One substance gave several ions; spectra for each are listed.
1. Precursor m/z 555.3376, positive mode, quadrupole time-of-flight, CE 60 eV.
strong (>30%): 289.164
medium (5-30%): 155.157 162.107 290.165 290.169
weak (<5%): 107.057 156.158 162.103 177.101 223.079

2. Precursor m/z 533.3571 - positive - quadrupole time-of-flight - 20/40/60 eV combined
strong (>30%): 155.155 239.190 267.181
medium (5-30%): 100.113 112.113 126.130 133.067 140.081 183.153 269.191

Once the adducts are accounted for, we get 266.1742 from 555.3376 as [2M+Na]+; 266.1749 from 533.3571 as [2M+H]+.
{"formula": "C13H22N4O2", "fragments": "from the [2M+Na]+ precursor, 289.164 C13H22N4NaO2+; 177.101 C10H13N2O+; 162.103 C9H12N3+", "smiles": "n1nc(CN2CCCNC(=O)C2CC(C)C)oc1C"}
